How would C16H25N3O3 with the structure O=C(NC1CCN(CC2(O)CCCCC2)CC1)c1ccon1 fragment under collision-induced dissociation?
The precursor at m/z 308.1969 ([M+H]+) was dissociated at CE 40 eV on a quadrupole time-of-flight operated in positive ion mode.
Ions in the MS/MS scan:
m/z | Intensität
:--- | :---
67.0549 | 0.16
84.0811 | 0.28
95.0858 | 0.70
126.1283 | 0.14
139.0872 | 0.33
151.0507 | 0.22
165.0659 | 0.94
178.1591 | 0.30
179.0815 | 0.18
208.1083 | 0.15
221.1653 | 0.88
290.1863 | 1.00
CCS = 172.5
